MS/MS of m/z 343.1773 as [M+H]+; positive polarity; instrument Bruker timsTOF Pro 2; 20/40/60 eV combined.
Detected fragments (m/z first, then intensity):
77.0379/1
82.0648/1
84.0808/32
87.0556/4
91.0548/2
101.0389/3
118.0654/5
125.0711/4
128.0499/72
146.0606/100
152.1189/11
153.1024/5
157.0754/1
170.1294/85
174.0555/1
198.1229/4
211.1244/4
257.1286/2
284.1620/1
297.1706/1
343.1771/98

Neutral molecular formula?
C18H22N4O3
Resolved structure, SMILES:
O=C(C1CC(=O)Nc2ccccc21)N1CCC(N2CCNC2=O)CC1
